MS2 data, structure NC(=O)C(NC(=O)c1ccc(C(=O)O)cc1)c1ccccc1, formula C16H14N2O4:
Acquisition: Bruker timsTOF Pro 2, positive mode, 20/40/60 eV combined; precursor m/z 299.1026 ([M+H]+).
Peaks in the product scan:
Peak m/z     Abund        label
149.024      100          C8H5O3+
121.030      26           C7H5O2+
254.082      19           C15H12NO3+
155.081      4
299.103      2            C16H15N2O4+
106.067      2            C7H8N+
93.036       2            C6H5O+
CCS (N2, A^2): 172.4
